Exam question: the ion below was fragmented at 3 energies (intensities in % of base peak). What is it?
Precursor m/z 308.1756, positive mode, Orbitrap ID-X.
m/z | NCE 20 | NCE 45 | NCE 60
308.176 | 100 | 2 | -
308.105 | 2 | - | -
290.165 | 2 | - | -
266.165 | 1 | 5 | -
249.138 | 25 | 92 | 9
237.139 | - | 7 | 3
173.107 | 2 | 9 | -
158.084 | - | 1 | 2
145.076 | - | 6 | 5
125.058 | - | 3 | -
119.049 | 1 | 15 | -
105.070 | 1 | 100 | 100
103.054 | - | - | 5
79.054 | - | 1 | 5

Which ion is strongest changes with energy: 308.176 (C19H22N3O+) at the low end, 105.070 (C8H9+) at the high end.
Q: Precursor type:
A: [M+H]+
Q: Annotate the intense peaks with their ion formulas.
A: 249.138 C17H17N2+, 105.070 C8H9+
Q: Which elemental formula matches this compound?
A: C19H21N3O
Q: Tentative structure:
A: CC(=O)NCCc1nc2ccccc2n1CCc1ccccc1
